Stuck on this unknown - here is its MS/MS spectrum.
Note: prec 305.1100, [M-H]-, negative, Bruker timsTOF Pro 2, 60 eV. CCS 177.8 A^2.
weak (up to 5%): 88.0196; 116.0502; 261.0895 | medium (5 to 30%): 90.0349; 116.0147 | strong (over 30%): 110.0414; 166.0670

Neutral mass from [M-H]-: 305.1100 + 1.0073 = 306.1173 Da.
Mass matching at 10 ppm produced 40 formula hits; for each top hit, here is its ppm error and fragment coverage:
C19H15FN2O +1.4 ppm, 99%
C9H16F2N8S -4.6 ppm, 100%
C16H19FN2OS -9.6 ppm, 100%
Tie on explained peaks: C19H15FN2O vs C9H16F2N8S. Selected C19H15FN2O at +1.4 ppm, RDBE 13.
Fragment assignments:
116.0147 C7H2NO-, loss of C12H12FN
110.0414 C6H5FN-, loss of C13H9NO
90.0349 C6H4N-, loss of C13H10FNO
Taken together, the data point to Cc1c(C(=O)Nc2cccc(F)c2)cccc1-c1ccccn1 (C19H15FN2O).
